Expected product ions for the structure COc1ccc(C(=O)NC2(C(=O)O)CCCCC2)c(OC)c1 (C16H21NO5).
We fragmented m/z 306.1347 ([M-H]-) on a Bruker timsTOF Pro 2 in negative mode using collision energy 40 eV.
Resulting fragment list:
Big peaks	107.051 [C7H7O-], 125.060 [C7H9O2-], 92.027 [C6H4O-]
Mid-size peaks	149.023 [C8H5O3-], 121.032, 160.039, 215.095, 230.120 [C14H16NO2-]
Ion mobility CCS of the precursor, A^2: 177.8
